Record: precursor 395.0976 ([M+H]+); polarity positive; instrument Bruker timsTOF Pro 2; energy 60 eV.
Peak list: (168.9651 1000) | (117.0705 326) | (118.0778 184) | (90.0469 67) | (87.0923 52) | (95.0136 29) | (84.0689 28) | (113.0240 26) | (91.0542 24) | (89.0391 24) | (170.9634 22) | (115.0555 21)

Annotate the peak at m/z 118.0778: C9H10+
Lost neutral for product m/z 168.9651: C11H18N2O3
Informative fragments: 91.0542 = benzyl/tropylium
Best-fit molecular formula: C18H23BrN2O3
Which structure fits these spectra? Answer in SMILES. C1CN(C(CC)c2ccc(Br)cc2)CCN1C(=O)C1(C(=O)O)CC1
